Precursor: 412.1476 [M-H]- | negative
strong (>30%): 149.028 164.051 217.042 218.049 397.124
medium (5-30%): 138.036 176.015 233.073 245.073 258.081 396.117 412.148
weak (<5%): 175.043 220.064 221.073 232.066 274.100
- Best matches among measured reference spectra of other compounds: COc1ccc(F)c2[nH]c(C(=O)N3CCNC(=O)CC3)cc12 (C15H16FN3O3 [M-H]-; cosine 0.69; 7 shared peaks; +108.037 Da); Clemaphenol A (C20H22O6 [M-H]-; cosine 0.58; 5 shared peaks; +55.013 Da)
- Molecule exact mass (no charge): 413.1551
- Composition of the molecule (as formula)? C22H21F2N3O3
- Parent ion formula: C22H20F2N3O3-
- Key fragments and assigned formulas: 397.124 C21H17F2N3O3-; 233.073 C12H10FN2O2-; 217.042 C11H6FN2O2-; 164.051 C9H7FNO-; 149.028 C8H4FNO-
- Elucidated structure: COc1ccc(F)c2[nH]c(C(=O)N3CCCN(C(=O)c4cccc(F)c4)CC3)cc12
- MS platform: Bruker timsTOF Pro 2
- CE: 40 eV
- Collision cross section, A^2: 191.5
